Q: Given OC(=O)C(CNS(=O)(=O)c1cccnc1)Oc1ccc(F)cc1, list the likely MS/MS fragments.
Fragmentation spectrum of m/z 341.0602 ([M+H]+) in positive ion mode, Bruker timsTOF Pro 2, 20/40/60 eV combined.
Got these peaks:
| m/z | rel. int. | ion |
|---|---|---|
| 79.042 | 13 | C5H5N+ |
| 94.053 | 20 |  |
| 120.045 | 29 |  |
| 121.077 | 8 |  |
| 137.046 | 63 |  |
| 153.059 | 12 |  |
| 159.022 | 8 | C5H7N2O2S+ |
| 341.061 | 100 | C14H14FN2O5S+ |
Collision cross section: 173.1
